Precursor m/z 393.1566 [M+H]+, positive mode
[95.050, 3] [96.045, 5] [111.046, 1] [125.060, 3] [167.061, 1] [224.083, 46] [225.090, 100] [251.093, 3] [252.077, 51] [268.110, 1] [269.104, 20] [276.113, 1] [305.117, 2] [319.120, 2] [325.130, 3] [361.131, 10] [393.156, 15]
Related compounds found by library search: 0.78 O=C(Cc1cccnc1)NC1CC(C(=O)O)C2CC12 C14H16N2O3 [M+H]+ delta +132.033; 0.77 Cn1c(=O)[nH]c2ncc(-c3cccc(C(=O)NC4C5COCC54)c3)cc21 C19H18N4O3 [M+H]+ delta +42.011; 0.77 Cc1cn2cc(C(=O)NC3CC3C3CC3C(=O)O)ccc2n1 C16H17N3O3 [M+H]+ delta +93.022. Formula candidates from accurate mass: C24H19F3N2 (-1.8 ppm), C18H27ClF2N2OS (-1.9 ppm), C21H20N4O4 (+2.2 ppm), C20H25ClF4O (-9.4 ppm), C10H26Cl2N8O4 (+10.0 ppm); 139 CHNOPSFCl formulas within 10 ppm. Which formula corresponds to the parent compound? C21H20N4O4. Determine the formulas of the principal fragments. 269.104 C14H13N4O2+, 252.077 C14H10N3O2+, 224.083 C13H10N3O+. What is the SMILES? COCC(NC(=O)c1cccc(-c2c[nH]c3nc(=O)n(C)c-3c2)c1)c1ccco1. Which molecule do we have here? N-[1-(furan-2-yl)-2-methoxyethyl]-3-{1-methyl-2-oxo-1H,2H,4H-imidazo[4,5-b]pyridin-6-yl}benzamide. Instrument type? Bruker timsTOF Pro 2. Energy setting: 40 eV. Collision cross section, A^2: 211.7.
